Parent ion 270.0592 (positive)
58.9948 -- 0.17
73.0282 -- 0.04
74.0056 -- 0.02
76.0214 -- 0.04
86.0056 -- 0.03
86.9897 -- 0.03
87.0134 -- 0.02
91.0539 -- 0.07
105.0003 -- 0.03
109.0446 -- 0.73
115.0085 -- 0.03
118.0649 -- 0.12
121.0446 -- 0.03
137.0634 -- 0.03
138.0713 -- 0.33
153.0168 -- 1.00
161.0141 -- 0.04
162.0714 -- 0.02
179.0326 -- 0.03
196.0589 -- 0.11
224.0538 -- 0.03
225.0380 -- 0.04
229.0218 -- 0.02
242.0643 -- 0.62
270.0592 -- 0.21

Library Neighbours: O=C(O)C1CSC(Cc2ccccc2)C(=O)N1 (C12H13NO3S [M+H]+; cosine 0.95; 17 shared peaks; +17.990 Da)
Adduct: [M+H]+
Candidate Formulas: C9H17Cl2N3S (-0.4 ppm), C12H12FNO3S (-1.0 ppm), C6H11F4NO6 (-1.2 ppm), C9H10F3NO5 (+3.0 ppm), C12H10ClF2N3 (-4.5 ppm); 13 CHNOPSFCl formulas within 5 ppm
Formula: C12H12FNO3S
Precursor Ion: C12H13FNO3S+
Fragments: 242.0643 C11H13FNO2S+, 196.0589 C10H11FNS+, 153.0168 C8H6FS+, 138.0713 C8H9FN+, 118.0649 C8H8N+, 109.0446 C7H6F+, 91.0539 C7H7+, 58.9948 C2H3S+
Smiles: O=C(O)C1CSC(Cc2ccc(F)cc2)C(=O)N1
Name: 6-(4-fluorobenzyl)-5-oxothiomorpholine-3-carboxylic acid
Instrument: Orbitrap ID-X
Collision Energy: NCE 20/30/60 merged
